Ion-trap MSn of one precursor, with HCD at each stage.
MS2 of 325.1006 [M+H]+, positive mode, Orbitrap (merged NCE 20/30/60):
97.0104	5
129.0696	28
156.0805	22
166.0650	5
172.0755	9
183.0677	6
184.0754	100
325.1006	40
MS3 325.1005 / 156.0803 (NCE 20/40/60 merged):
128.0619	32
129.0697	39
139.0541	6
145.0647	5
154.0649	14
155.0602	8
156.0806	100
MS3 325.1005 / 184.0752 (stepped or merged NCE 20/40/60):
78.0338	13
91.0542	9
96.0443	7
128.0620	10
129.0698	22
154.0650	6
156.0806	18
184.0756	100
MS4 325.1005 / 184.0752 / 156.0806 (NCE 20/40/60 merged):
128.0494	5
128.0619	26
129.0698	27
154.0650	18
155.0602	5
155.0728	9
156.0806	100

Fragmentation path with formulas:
C18H17N2O2S+, minus C7H7NO2S gives C11H10N+
C18H17N2O2S+, minus C6H7NOS gives C12H10NO+, minus CO gives C11H10N+
What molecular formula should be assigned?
C18H16N2O2S
Give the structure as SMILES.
O=C(Cc1ccsc1)NCc1cccnc1Oc1ccccc1
Identify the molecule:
N-[(2-PHENOXYPYRIDIN-3-YL)METHYL]-2-(THIOPHEN-3-YL)ACETAMIDE
